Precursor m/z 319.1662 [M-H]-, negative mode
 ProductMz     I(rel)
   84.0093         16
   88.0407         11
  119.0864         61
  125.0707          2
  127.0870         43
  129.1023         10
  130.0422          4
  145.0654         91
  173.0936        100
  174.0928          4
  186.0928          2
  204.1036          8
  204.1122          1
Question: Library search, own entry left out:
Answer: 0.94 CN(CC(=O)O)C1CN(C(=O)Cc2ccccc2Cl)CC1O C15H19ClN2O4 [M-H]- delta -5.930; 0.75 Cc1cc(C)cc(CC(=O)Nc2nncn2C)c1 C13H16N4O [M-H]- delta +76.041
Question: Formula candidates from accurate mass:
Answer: C15H26F2N2OS (+0.3 ppm), C17H24N2O4 (-0.4 ppm), C14H25FN2O5 (-4.0 ppm); 27 CHNOPSFCl formulas within 10 ppm
Question: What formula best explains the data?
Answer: C17H24N2O4
Question: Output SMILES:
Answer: Cc1ccc(C)c(CC(=O)N2CC(O)C(N(C)CC(=O)O)C2)c1
Question: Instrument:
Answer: Bruker timsTOF Pro 2
Question: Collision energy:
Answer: 40 eV
Question: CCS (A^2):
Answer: 186.2
